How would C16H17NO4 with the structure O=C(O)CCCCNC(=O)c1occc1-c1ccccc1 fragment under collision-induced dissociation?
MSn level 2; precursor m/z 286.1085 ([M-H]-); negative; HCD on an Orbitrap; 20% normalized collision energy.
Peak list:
dominant (over 30%)	286.1085 [C16H16NO4-]
intermediate (5 to 30%)	143.0498 [C10H7O-],41.9981 [CNO-],142.0505 [C6H8NO3-]
minor (up to 5%)	99.0447 [C5H7O2-],98.0607 [C5H8NO-],186.0555 [C11H8NO2-],268.0979 [C16H14NO3-]
